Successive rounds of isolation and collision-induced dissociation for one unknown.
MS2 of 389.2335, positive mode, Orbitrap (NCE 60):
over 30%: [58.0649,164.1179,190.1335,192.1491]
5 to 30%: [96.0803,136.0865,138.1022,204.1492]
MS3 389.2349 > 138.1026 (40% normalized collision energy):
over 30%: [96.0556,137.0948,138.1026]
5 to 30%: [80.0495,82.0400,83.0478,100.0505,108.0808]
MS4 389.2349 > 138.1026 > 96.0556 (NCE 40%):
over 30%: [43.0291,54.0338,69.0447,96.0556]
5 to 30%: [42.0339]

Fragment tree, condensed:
C21H30FN4O2+ -(C14H18FNO2)-> C7H12N3+ -(C3H6)-> C4H6N3+
ADDUCT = [M+H]+
FORMULA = C21H29FN4O2
SMILES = OC(COc1ccccc1F)CN1CCCC(c2nnc3n2CCCCC3)C1
